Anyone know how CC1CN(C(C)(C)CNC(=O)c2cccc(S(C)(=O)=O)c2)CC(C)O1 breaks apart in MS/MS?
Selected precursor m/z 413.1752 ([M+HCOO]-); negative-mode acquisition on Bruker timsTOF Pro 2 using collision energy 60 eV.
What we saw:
mid (5-30%) | 63.962
high (30-100%) | 78.985 / 92.026 / 155.018
